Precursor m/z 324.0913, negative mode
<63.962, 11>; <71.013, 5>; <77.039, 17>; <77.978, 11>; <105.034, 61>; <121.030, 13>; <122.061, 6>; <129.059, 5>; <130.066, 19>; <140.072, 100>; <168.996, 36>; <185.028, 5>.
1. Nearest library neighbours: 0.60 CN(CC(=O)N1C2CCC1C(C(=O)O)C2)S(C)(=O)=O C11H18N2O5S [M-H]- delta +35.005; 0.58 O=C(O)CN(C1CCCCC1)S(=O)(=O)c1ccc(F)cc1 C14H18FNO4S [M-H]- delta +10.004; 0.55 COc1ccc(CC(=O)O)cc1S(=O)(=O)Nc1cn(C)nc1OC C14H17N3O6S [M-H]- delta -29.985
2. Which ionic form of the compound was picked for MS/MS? [M-H]-
3. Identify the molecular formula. C15H19NO5S
4. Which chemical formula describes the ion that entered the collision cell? C15H18NO5S-
5. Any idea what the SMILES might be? COCc1ccccc1S(=O)(=O)N1C2CCC1C(C(=O)O)C2
6. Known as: 7-[2-(methoxymethyl)benzenesulfonyl]-7-azabicyclo[2.2.1]heptane-2-carboxylic acid
7. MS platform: Bruker timsTOF Pro 2
8. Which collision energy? 60 eV
9. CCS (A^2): 179.2
